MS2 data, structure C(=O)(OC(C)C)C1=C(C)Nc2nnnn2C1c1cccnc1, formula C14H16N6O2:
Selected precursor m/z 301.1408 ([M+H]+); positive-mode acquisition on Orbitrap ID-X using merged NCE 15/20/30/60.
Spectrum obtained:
231.088:100 213.077:64 80.049:50[C5H6N+] 301.141:38[C14H17N6O2+] 117.045:29 118.052:23 158.071:19 144.055:15 131.060:14 143.060:12[C9H7N2+] 135.055:11 119.060:8
